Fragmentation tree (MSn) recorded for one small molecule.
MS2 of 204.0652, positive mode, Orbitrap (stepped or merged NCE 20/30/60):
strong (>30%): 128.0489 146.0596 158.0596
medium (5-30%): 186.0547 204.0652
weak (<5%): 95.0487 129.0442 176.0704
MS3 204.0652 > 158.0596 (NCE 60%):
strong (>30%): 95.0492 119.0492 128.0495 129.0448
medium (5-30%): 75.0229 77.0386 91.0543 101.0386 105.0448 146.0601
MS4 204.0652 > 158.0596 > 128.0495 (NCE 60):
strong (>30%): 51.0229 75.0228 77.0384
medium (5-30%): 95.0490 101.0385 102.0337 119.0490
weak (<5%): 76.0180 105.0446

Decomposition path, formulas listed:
C11H10NO3+ -(CH2O2)-> C10H8NO+ -(CH2O)-> C9H6N+
Precursor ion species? [M+H]+
Which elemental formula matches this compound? C11H9NO3
Canonical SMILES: n1(CC(=O)O)ccc2ccccc2c1=O
Annotated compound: 2-(1-OXOISOQUINOLIN-2(1H)-YL)ACETIC ACID
